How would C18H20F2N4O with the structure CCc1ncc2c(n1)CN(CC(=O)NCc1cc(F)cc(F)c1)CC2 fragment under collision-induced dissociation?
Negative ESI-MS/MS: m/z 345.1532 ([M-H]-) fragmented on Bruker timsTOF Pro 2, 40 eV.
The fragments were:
major (30-100%): m/z 113.021 [C6H3F2-]
moderate (5-30%): m/z 93.014 [C6H2F-]; 184.057 [C9H8F2NO-]; 127.036 [C7H5F2-]
minor (0-5%): m/z 155.032 [C8H5F2O-]; 184.062; 142.048 [C7H6F2N-]
CCS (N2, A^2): 187.7
